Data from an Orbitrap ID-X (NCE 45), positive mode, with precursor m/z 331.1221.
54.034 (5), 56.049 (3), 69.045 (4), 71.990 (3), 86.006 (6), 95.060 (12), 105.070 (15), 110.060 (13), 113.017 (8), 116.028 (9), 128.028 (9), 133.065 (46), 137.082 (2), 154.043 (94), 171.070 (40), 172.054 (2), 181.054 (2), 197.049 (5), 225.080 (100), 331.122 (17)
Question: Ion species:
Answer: [M+H]+
Question: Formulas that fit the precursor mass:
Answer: C16H18N4O2S (-0.7 ppm), C16H24ClO3P (-1.0 ppm), C11H21F3N4S2 (-3.5 ppm); 31 CHNOPSFCl formulas within 5 ppm
Question: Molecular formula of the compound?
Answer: C16H18N4O2S
Question: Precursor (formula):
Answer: C16H19N4O2S+
Question: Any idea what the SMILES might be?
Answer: Cc1nnc(N2CC(NC(=O)C3CCc4ccccc4O3)C2)s1
